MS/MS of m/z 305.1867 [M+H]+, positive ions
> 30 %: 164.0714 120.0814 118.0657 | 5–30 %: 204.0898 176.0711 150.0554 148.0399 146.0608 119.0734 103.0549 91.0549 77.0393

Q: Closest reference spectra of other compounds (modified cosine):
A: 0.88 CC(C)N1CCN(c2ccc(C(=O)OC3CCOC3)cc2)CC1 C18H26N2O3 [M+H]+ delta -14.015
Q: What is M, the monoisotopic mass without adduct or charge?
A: 304.1787
Q: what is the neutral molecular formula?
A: C17H24N2O3
Q: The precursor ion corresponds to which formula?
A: C17H25N2O3+
Q: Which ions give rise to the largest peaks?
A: 164.0714 C9H10NO2+; 148.0399 C8H6NO2+; 120.0814 C8H10N+; 119.0734 C8H9N+; 118.0657 C8H8N+; 103.0549 C8H7+; 91.0549 C7H7+; 77.0393 C6H5+
Q: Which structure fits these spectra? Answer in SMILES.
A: CCN1CCN(c2ccc(C(=O)OC3CCOC3)cc2)CC1
Q: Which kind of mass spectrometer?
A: Bruker timsTOF Pro 2
Q: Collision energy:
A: 60 eV
Q: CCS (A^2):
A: 185.4
